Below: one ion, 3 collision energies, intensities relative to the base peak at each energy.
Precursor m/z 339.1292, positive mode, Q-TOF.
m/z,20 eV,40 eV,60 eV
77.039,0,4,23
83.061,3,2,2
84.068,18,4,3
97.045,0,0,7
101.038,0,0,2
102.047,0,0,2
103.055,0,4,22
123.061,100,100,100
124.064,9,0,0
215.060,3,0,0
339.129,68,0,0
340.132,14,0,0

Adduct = [M+H]+
Fragments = 123.061 C8H8F+; 103.055 C8H7+; 84.068 C4H8N2+; 77.039 C6H5+
Formula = C15H19FN4O2S
Smiles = Cc1cc(CN2CCN(S(=O)(=O)c3cc[nH]n3)CC2)ccc1F
